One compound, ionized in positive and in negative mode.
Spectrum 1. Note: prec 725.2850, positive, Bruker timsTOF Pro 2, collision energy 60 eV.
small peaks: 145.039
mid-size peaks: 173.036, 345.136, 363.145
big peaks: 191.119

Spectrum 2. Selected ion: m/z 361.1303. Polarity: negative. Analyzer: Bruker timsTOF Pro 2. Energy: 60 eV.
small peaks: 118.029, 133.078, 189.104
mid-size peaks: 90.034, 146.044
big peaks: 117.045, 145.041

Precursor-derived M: 362.1389 from 725.2850 as [2M+H]+, 362.1376 from 361.1303 as [M-H]-.
1. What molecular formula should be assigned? C20H18N4O3
2. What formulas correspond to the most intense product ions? from the [M-H]- precursor, 145.041 C8H5N2O-, 117.045 C7H5N2-, 90.034 C6H4N-
3. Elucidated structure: O=C(Nc1cccc(N2CCCCC2=O)c1)c1n[nH]c2ccccc2c1=O
